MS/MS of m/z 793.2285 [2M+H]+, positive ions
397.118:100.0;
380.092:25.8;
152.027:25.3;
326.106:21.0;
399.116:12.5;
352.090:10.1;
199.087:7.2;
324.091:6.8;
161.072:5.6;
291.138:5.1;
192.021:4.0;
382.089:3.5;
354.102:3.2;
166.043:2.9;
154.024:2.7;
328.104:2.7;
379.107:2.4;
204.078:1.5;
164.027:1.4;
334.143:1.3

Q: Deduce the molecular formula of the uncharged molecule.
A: C19H17ClN6O2
Q: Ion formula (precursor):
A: C38H35Cl2N12O4+
Q: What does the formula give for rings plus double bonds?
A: 14
Q: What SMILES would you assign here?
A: Cc1c(C(=O)Nc2ccc3c(c2)N(C(N)=O)CC3)nnn1-c1ccccc1Cl
Q: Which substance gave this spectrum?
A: 6-[1-(2-chlorophenyl)-5-methyl-1H-1,2,3-triazole-4-amido]-2,3-dihydro-1H-indole-1-carboxamide
Q: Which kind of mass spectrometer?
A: Bruker timsTOF Pro 2
Q: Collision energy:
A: stepped 20/40/60 eV
Q: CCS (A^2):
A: 279.3
